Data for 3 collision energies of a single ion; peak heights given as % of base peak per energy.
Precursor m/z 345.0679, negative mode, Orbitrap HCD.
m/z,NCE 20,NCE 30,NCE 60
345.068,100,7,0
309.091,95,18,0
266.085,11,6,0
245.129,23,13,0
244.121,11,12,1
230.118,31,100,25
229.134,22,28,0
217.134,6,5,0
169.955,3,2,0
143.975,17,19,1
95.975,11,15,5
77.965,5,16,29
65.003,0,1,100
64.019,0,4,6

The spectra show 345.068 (C14H18ClN2O4S-) as the strongest signal at low energy, with 65.003 (C4HO-) taking its place at high energy.
Adduct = [M-H]-
Formula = C14H19ClN2O4S
Smiles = CC(NC(=O)c1cc(S(N)(=O)=O)c(Cl)o1)C1CC2CCC1C2
